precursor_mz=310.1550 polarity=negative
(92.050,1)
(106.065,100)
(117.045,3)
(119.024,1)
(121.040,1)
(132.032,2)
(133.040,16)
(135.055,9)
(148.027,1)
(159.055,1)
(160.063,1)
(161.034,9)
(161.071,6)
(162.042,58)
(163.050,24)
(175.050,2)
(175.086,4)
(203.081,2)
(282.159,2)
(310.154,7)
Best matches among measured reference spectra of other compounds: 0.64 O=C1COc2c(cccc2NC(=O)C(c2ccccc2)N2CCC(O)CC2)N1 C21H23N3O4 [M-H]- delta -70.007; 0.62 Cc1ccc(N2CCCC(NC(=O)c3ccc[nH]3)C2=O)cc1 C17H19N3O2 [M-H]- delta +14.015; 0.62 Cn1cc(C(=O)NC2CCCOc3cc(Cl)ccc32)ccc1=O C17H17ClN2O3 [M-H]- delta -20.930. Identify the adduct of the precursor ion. [M-H]-. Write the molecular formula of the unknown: C18H21N3O2. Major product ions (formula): 163.050 C8H7N2O2-; 162.042 C8H6N2O2-; 135.055 C7H7N2O-; 133.040 C7H5N2O-; 106.065 C7H8N-. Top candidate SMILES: CN(CCCNc1cccc2c1NC(=O)CO2)c1ccccc1. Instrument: Orbitrap ID-X. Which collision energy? NCE 45%.
